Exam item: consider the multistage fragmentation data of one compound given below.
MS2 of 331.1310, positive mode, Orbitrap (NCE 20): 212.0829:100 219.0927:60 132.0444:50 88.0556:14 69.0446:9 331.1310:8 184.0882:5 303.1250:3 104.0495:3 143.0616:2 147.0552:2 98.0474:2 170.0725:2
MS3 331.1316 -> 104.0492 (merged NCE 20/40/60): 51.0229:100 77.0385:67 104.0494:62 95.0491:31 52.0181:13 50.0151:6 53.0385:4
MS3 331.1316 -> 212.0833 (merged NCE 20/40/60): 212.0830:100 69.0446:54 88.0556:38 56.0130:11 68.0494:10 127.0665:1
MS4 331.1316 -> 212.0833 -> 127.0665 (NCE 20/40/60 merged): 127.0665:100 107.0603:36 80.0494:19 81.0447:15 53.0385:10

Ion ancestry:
C15H16FN6O2+ -(C6H5N3)-> C9H11FN3O2+ -(C3H3NO2)-> C6H8FN2+
1. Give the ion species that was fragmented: [M+H]+
2. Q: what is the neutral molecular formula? C15H15FN6O2
3. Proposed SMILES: Cc1noc(C2CC(F)CN2C(=O)Cn2nnc3ccccc32)n1
